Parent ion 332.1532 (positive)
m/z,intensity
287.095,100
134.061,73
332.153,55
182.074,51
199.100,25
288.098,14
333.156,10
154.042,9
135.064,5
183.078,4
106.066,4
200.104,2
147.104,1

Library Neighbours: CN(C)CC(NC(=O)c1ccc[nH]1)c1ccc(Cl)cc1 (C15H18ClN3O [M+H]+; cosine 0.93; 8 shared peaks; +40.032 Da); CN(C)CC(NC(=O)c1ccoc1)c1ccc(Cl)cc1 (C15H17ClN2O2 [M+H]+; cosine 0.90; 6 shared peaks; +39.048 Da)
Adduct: [M+H]+
Neutral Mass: 331.1451
Formula: C18H22ClN3O
Fragments: 287.095 C16H16ClN2O+, 182.074 C10H13ClN+, 134.061 C8H8NO+
Neutral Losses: C2H7N (dimethylamine or ethylamine) to 287.095
Smiles: Cc1ccc(CC(=O)NC(CN(C)C)c2ccc(Cl)cc2)cn1
Instrument: Bruker timsTOF Pro 2
Collision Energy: 20 eV
Ccs: 182.0
